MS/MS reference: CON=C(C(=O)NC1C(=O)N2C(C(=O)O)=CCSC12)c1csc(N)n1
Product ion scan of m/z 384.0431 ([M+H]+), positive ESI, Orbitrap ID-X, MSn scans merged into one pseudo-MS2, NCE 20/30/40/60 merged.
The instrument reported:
high: 227.0057, 199.9946, 183.0335, 182.0257, 126.0120, 125.0042, 116.0276, 89.0167, 56.9793. mid: 241.0392, 144.9888, 83.9902.
